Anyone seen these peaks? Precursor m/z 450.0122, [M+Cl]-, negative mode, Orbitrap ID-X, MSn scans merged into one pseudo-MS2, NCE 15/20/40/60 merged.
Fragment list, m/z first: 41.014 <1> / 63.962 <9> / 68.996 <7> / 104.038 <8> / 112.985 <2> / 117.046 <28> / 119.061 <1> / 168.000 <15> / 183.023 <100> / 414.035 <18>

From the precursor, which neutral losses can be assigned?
ClH (hydrogen chloride) to 414.035
Empirical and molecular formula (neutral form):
C16H18ClN3O4S2
Structure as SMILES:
CN1c2ccccc2N(CCNS(=O)(=O)Cc2ccc(Cl)cc2)S1(=O)=O
